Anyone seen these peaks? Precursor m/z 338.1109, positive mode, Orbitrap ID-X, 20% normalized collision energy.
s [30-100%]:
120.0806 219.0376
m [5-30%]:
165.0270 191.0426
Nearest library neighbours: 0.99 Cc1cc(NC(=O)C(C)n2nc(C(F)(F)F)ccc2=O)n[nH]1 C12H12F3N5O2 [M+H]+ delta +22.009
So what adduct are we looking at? [M+H]+
Neutral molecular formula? C16H14F3N3O2
Label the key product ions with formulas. 219.0376 C8H6F3N2O2+; 191.0426 C7H6F3N2O+; 165.0270 C5H4F3N2O+; 120.0806 C8H10N+
functional_groups: amide; benzene ring; trifluoromethyl
Structure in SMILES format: CC(C(=O)N1Cc2ccccc2C1)n1nc(C(F)(F)F)ccc1=O
